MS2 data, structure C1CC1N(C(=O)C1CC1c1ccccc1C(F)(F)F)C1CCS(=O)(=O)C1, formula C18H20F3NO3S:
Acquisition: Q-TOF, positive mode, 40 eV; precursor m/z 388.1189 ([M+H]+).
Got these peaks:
127.055 (4) 144.058 (30) 145.046 (3) 165.052 (19) 173.041 (9) 176.074 (3)(C7H14NO2S+) 185.058 (11)(C10H8F3+) 193.046 (100)(C11H7F2O+) 195.043 (24)(C11H6F3+) 213.053 (43)(C11H8F3O+) 223.049 (9)
CCS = 180.3
